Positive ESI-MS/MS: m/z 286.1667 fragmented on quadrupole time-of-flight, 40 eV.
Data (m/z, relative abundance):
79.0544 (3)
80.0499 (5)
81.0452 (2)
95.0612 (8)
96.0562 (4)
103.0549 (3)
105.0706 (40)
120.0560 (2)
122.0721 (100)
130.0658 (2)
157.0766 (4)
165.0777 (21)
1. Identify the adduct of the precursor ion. [M+H]+
2. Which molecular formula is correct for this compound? C15H19N5O
3. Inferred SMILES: C(CNc1ncccn1)NC(=O)NCc1ccc(C)cc1
4. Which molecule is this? 3-[(4-methylphenyl)methyl]-1-{2-[(pyrimidin-2-yl)amino]ethyl}urea
